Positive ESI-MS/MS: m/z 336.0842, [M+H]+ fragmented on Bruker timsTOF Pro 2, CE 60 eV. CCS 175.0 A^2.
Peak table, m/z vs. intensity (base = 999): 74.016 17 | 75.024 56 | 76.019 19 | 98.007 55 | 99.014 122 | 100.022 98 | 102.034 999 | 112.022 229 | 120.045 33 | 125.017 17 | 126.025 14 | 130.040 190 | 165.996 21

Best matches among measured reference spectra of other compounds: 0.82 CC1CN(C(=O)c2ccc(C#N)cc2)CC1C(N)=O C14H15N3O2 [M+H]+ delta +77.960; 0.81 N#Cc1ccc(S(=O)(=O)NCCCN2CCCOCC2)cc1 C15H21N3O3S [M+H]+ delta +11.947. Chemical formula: C15H17N3O2S2. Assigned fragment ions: 112.022 C5H6NS+, 102.034 C7H4N+, 100.022 C4H6NS+, 99.014 C4H5NS+, 98.007 C4H4NS+, 75.024 C6H3+. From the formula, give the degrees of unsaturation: 9. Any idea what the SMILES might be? C(C)(C)N(CCc1nccs1)S(=O)(=O)c1ccc(C#N)cc1.
